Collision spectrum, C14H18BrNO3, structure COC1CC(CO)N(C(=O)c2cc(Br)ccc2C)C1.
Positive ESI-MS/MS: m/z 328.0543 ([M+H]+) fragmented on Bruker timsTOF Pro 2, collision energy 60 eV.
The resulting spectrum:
[
m=89.039 h=29
m=90.047 h=47
m=168.966 h=100
m=196.962 h=16
]
CCS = 164.3
